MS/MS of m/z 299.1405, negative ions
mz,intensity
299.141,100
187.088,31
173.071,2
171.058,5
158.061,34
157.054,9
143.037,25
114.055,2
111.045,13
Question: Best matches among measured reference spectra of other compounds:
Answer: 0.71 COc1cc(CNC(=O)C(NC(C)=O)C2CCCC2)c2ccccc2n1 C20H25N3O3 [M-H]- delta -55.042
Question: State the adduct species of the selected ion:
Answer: [M-H]-
Question: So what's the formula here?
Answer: C17H20N2O3
Question: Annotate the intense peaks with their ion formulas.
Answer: 187.088 C11H11N2O-; 158.061 C10H8NO-; 143.037 C9H5NO-
Question: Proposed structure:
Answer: COc1cc(CNC(=O)C2CC(C)(O)C2)c2ccccc2n1
Question: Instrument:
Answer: Bruker timsTOF Pro 2
Question: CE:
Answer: stepped 20/40/60 eV
Question: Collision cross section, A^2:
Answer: 176.8
